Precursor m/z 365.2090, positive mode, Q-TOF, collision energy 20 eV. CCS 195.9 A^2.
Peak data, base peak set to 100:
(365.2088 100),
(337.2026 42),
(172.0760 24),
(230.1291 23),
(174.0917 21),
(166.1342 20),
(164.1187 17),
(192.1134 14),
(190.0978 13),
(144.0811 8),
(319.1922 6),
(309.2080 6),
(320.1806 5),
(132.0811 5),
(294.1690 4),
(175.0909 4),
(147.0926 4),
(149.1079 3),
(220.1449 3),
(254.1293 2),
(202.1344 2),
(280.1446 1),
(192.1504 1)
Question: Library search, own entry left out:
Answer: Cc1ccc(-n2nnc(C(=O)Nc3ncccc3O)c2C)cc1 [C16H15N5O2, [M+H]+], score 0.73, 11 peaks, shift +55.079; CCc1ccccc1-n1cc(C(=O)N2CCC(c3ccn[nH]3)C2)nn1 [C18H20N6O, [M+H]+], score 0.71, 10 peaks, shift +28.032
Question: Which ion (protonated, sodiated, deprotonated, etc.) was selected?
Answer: [M+H]+
Question: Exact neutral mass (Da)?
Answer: 364.2012
Question: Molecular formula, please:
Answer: C20H24N6O
Question: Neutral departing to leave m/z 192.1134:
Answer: C10H11N3
Question: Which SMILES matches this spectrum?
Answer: Cc1cccc(-n2nnc(C(=O)N3CCCC(c4cc(C)n[nH]4)C3)c2C)c1
